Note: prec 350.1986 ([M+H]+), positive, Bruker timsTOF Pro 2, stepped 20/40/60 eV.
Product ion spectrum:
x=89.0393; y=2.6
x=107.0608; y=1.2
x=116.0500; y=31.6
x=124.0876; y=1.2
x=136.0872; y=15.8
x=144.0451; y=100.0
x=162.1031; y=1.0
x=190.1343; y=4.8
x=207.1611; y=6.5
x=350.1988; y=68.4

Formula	C20H23N5O
Smiles	c1(C)nc(C)cc(N2CCC(NC(=O)c3ccc4[nH]ccc4c3)CC2)n1
